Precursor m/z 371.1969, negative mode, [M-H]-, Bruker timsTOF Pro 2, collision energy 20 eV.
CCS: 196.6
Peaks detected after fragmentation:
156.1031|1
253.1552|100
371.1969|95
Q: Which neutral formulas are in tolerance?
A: C15H29N6O3P (+0.8 ppm), C21H28N2O4 (-2.0 ppm), C17H32N4OS2 (+6.5 ppm); 55 CHNOPSFCl formulas within 10 ppm
Q: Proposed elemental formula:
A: C21H28N2O4
Q: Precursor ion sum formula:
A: C21H27N2O4-
Q: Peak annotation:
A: 253.1552 C13H21N2O3-
Q: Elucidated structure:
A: O=C(O)CCC1CCCN(C(=O)C2CCCN2C(=O)Cc2ccccc2)C1
